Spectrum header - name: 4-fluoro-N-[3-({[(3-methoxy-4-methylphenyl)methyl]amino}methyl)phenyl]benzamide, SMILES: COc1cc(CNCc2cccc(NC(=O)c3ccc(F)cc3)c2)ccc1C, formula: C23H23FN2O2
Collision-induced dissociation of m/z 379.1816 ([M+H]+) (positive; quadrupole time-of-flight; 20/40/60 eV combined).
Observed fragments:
# LARGE [over 30%]
135.081
# MEDIUM [5 to 30%]
77.039, 103.055, 105.070, 120.058
# SMALL [up to 5%]
79.054, 91.055, 123.025, 379.182
CCS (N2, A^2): 201.1
